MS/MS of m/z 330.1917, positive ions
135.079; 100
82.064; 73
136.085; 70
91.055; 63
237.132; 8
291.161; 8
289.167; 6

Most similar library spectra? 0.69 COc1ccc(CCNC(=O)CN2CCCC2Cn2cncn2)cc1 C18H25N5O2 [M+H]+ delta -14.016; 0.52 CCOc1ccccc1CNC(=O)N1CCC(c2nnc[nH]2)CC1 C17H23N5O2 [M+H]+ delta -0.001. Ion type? [M+H]+. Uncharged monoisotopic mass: 329.1852. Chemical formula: C17H23N5O2. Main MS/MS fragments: 135.079 C9H11O+; 91.055 C7H7+; 82.064 C5H8N+. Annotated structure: Cc1ccccc1OCCN1CCCC(n2cnc(C(N)=O)n2)C1. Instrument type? Bruker timsTOF Pro 2. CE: 60 eV. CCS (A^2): 282.5.
